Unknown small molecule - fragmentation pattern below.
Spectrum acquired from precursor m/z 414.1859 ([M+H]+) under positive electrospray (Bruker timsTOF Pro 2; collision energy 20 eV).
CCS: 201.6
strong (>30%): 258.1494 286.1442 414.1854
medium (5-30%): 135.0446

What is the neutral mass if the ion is [M+H]+? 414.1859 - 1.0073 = 413.1786 Da.
Formula: C22H27N3O3S, +3.2 ppm, RDBE 11 (one of 111 candidates at 10 ppm).
Can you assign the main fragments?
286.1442 C17H20NO3+, loss of C5H8N2S
258.1494 C16H20NO2+, loss of C6H8N2OS
135.0446 C8H7O2+, loss of C14H21N3OS; methylenedioxybenzyl or methoxybenzoyl
Give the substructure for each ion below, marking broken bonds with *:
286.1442 *C(=O)C1CC2CCCCC2N1C(=O)c1ccccc1OC
258.1494 *C1CC2CCCCC2N1C(=O)c1ccccc1OC
135.0446 *C(=O)c1ccccc1OC
All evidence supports C22H27N3O3S with the connectivity COc1ccccc1C(=O)N1C(C(=O)Nc2nc(C)c(C)s2)CC2CCCCC21.
